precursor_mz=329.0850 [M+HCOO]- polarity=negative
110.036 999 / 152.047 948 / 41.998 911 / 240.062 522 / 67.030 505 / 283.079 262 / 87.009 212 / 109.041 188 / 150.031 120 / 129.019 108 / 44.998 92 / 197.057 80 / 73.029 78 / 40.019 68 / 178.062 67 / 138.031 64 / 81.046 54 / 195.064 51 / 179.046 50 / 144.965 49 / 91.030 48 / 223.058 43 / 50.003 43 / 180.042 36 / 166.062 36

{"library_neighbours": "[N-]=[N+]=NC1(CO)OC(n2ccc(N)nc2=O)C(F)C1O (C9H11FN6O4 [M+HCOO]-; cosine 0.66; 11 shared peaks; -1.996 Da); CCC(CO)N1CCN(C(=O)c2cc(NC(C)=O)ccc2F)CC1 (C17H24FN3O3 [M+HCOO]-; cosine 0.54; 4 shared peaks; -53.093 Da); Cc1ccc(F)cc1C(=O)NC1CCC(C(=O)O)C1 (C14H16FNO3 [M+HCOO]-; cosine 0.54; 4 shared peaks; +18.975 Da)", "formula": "C9H12N6O5", "fragments": "240.062 C9H10N3O5-; 152.047 C6H6N3O2-; 110.036 C4H4N3O-; 67.030 C3H3N2-; 41.998 CNO-", "rdbe": "7", "smiles": "[N-]=[N+]=NC1(CO)OC(n2ccc(N)nc2=O)C(O)C1O", "name": "4'-Azidocytidine", "instrument": "Orbitrap ID-X, MSn scans merged into one pseudo-MS2", "collision_energy": "merged NCE 15/20/40/60"}
